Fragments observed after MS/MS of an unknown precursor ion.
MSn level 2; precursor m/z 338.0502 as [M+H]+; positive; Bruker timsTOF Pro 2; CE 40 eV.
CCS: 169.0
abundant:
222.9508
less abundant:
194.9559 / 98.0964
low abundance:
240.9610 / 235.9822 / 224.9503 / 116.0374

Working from [M+H]+: M = 338.0502 - 1.0073 = 337.0429 Da.
The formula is C14H16BrN3O2 (+1.0 ppm, RDBE 8).
The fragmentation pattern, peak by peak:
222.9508 C8H4BrN2O+, loss of C6H13NO
194.9559 C7H4BrN2+, loss of C7H13NO2
98.0964 C6H12N+, loss of C8H5BrN2O2
Here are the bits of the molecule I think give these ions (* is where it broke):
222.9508 *C(=O)c1cc(Br)cc2[nH]cnc12
194.9559 *c1cc(Br)cc2[nH]cnc12
98.0964 *N(C)CC1(*)CCC1
Identified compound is 6-bromo-N-[(1-hydroxycyclobutyl)methyl]-N-methyl-1H-1,3-benzodiazole-4-carboxamide; C14H16BrN3O2; [nH]1cnc2c(C(=O)N(C)CC3(O)CCC3)cc(Br)cc12
